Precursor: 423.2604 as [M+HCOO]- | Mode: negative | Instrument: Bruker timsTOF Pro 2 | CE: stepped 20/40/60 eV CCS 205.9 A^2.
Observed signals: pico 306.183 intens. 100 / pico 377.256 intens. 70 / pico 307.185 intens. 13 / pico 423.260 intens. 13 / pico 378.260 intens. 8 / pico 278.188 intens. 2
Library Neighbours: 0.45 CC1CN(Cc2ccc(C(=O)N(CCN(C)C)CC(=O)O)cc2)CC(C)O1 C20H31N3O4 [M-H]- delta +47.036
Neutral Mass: 378.2631
Candidate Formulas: C19H38O7 (+1.2 ppm), C20H34N4O3 (-2.4 ppm), C16H38N6S2 (+6.0 ppm), C19H39ClN2O3 (-7.2 ppm), C11H30F4N10 (+8.2 ppm); 22 CHNOPSFCl formulas within 10 ppm
Formula: C20H34N4O3
Groups: amide, urea, pyrrolidine
Smiles: N(CC(=O)NCC1CCC(CNC(=O)C2CC2C)CC1)C(=O)N1CCCC1
